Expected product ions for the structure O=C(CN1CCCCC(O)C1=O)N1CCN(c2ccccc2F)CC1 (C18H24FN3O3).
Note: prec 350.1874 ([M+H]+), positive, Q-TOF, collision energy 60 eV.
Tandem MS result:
<moz>67.0538 70.0650 85.0645 86.0967 96.0811 114.0916 138.0717 142.0873 170.0819</moz>
<intensity>8 28 40 4 9 100 10 8 4</intensity>
<label>"C5H7+" "C4H8N+" "C5H9O+" "C5H12N+" "C6H10N+" "C6H12NO+" "C8H9FN+" "C7H12NO2+" "C8H12NO3+"</label>
Collision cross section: 173.6
